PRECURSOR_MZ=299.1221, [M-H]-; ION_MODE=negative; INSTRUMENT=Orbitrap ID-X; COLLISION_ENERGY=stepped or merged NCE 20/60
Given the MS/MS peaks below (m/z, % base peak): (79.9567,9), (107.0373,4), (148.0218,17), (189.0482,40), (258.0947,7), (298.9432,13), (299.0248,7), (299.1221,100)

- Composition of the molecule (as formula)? C17H20N2OS
- Calculated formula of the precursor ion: C17H19N2OS-
- Elucidated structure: Cc1nc(-c2cccc(NC(=O)C3CCCCC3)c2)cs1
